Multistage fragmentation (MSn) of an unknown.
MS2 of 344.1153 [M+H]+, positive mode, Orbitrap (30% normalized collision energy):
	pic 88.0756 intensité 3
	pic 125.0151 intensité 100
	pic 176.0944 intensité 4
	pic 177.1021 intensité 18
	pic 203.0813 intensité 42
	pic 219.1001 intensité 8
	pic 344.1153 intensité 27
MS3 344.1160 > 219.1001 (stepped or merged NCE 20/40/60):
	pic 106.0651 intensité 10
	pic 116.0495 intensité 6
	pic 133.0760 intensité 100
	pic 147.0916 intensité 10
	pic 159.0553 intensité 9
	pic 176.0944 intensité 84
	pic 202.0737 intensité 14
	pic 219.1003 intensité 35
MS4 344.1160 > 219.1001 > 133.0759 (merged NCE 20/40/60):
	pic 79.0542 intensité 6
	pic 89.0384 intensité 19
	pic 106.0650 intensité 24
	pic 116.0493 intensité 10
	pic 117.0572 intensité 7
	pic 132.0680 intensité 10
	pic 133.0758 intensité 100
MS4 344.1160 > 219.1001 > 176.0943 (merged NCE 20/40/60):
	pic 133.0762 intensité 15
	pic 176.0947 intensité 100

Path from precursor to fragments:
C18H19ClN3O2+ -(C7H6Cl)-> C11H13N3O2+ -(C3H4NO2)-> C8H9N2+
C18H19ClN3O2+ -(C7H6Cl)-> C11H13N3O2+ -(CHNO)-> C10H12N2O+
Determine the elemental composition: C18H18ClN3O2. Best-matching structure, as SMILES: CN1C(=O)CCc2cc(NC(=O)NCc3ccc(Cl)cc3)ccc21.
